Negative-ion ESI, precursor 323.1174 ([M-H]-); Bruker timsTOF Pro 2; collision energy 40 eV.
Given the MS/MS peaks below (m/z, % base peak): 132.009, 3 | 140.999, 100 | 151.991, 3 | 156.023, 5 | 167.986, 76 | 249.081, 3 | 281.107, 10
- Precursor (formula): C16H20ClN2O3-
- Looking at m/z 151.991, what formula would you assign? C7H3ClNO-
- Observed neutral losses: C2H2O (ketene) to 281.107
- Provide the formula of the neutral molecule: C16H21ClN2O3
- Which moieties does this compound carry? amide; methoxy; benzene ring; aryl chloride
- Translate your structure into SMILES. COc1ccc(Cl)cc1NC(=O)C(NC(C)=O)C1CCCC1
